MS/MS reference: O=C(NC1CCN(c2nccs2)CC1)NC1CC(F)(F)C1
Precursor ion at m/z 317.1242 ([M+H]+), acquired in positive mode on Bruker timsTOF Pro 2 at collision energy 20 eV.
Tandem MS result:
Ion m/z = 108.0630,113.0177,167.0644,184.0910,210.0702,212.0674,317.1248
INTENSITY = 3,2,11,16,78,5,100
label = C4H8F2N+,-,-,-,C9H12N3OS+,-,C13H19F2N4OS+
